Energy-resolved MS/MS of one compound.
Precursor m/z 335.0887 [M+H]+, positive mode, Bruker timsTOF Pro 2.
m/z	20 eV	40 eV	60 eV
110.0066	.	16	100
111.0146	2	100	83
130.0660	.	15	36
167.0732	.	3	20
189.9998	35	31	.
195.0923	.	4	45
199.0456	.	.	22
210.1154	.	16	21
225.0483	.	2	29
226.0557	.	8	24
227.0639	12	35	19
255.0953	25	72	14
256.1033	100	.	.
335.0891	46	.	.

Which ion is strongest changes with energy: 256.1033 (C15H16N2S+) at the low end, 110.0066 (C5H4NS+) at the high end.
{"formula": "C16H18N2O2S2", "smiles": "c1cc(C#C)cc(N(CC)Cc2csc(CS(C)(=O)=O)n2)c1"}
